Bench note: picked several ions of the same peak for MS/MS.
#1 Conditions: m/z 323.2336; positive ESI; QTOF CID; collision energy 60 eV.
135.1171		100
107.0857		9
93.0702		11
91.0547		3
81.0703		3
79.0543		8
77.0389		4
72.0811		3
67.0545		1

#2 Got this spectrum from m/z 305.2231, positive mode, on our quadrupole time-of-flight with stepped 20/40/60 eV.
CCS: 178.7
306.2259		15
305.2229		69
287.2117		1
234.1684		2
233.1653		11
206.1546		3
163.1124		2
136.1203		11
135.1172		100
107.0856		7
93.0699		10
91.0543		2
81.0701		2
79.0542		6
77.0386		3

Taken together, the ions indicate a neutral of 322.2263 from 323.2336 as [M+H]+; 322.2264 from 305.2231 as [M+H-H2O]+.
- Deduce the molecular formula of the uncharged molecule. C18H30N2O3
- Major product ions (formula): from the [M+H]+ precursor, 135.1171 C10H15+, 107.0857 C8H11+, 93.0702 C7H9+, 79.0543 C6H7+, 72.0811 C4H10N+
- Assigned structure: CC(NC(=O)C12CC3CC(CC(C3)C1)C2)C(=O)NC(C)(C)CO
- Proper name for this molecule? 2-[(adamantan-1-yl)formamido]-N-(1-hydroxy-2-methylpropan-2-yl)propanamide
